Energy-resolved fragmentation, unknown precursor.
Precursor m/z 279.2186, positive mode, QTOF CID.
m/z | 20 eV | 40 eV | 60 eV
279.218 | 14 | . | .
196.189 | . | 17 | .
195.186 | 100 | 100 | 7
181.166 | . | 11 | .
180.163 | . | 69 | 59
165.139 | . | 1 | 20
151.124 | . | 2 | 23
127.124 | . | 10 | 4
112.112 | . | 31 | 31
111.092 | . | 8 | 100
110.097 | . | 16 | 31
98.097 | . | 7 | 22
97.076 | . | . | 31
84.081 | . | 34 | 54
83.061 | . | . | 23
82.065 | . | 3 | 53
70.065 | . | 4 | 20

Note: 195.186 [C12H23N2+] is the top peak at low CE, replaced by 111.092 [C6H11N2+] once the energy is high.
ADDUCT: [M+H]+
FRAGMENTS: 195.186 C12H23N2+, 180.163 C11H20N2+, 165.139 C10H17N2+, 151.124 C9H15N2+, 127.124 C7H15N2+, 112.112 C7H14N+, 111.092 C6H11N2+, 110.097 C7H12N+
FORMULA: C15H26N4O
SMILES: Cc1nnc(C(C)N2CCN(C3CCCC3)C(C)C2)o1
